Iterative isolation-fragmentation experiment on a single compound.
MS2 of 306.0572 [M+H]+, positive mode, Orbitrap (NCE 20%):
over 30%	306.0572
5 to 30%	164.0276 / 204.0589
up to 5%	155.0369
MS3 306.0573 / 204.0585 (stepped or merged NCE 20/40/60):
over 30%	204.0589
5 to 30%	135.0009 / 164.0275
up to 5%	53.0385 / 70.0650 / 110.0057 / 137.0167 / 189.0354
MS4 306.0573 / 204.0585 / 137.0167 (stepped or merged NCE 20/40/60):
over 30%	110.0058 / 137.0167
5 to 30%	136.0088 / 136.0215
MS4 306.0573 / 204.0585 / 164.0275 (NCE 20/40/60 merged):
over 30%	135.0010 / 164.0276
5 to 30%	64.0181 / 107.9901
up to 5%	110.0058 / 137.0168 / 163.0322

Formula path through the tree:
C13H13ClN5S+, minus C3H3ClN2 gives C10H10N3S+, minus C4H5N gives C6H5N2S+
C13H13ClN5S+, minus C3H3ClN2 gives C10H10N3S+, minus C3H4 gives C7H6N3S+
Question: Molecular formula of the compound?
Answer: C13H12ClN5S
Question: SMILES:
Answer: Clc1cnn(CC2CN(c3ncnc4ccsc34)C2)c1
Question: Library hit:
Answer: 4-chloro-1-[(1-{thieno[3,2-d]pyrimidin-4-yl}azetidin-3-yl)methyl]-1H-pyrazole
